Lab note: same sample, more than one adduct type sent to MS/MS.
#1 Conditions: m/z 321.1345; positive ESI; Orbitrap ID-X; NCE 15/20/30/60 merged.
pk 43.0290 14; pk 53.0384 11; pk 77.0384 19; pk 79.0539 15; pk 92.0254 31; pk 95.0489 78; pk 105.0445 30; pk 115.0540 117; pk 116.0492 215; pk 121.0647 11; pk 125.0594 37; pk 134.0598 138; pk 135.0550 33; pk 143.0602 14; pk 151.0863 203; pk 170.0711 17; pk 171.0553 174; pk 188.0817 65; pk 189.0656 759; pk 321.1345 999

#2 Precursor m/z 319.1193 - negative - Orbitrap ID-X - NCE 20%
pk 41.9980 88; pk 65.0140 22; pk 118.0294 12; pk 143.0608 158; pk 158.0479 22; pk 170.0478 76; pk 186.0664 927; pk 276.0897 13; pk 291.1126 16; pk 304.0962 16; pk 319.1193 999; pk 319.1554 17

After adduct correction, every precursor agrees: 320.1272 from 321.1345 as [M+H]+, 320.1266 from 319.1193 as [M-H]-.
1. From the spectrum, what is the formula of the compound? C18H16N4O2
2. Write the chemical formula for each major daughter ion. from the [M-H]- precursor, 186.0664 C10H8N3O-, 170.0478 C10H6N2O-, 143.0608 C9H7N2-, 41.9980 CNO-
3. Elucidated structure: COc1ccc(C=NNC(=O)c2cc(-c3ccccc3)n[nH]2)cc1
